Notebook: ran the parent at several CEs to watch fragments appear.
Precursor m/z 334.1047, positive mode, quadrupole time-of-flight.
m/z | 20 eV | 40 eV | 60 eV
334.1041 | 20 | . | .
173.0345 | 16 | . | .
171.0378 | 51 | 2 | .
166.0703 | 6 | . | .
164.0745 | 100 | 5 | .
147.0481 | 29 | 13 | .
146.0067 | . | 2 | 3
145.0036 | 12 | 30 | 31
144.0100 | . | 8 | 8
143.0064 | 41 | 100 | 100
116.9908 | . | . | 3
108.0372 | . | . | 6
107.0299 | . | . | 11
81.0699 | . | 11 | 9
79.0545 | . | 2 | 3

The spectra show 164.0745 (C6H14NO2S+) as the strongest signal at low energy, with 143.0064 (C7H5ClF+) taking its place at high energy.
adduct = [M+H]+
formula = C15H21ClFNO2S
smiles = CCC(NCC1CCS(=O)(=O)CC1)c1cccc(Cl)c1F
name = 4-({[1-(3-chloro-2-fluorophenyl)propyl]amino}methyl)-1lambda6-thiane-1,1-dione
